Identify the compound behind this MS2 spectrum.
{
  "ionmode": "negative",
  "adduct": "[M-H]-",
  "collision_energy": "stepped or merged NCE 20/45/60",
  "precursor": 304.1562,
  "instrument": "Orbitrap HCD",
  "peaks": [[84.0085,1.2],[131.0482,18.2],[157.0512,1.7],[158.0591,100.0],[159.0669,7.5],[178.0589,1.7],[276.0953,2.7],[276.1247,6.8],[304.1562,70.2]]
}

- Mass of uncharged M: 305.1640
- Write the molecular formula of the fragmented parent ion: C18H18N5-
- The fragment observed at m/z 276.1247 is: C16H14N5-
- Loss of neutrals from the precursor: C2H4 (ethylene) to 276.1247
- Formula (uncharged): C18H19N5
- Degrees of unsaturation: 12
- Substructure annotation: aniline nitrogen; benzene ring; pyridine
- Compound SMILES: c1(-c2ncn[nH]2)cccc(NCc2ccc(C3CCC3)nc2)c1
